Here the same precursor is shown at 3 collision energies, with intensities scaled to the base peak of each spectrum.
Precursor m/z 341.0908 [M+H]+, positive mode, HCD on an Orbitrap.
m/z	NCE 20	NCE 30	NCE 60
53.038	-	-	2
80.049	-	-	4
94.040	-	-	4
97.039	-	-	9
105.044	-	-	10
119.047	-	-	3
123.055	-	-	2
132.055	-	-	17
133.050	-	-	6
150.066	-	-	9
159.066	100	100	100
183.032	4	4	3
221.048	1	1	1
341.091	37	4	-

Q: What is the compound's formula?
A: C16H13ClN6O
Q: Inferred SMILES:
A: C1C(N(C)c2nc3cc(Cl)ccc3o2)CN1c1nccnc1C#N
